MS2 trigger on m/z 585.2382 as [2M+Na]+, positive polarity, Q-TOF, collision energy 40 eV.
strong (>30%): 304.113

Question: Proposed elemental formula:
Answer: C12H18F3NO3
